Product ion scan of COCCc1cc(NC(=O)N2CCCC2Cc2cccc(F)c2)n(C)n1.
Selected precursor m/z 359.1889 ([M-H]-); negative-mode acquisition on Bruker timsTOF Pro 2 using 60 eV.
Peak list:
productMz = [94.0403,107.0464,109.0460,120.0563,139.0747,152.0824,154.0984]
relInt = [7,4,3,7,100,4,20]
assignment = ["C4H4N3-","","C7H6F-","C6H6N3-","","C7H10N3O-","C7H12N3O-"]
Ion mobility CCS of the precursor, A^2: 205.2
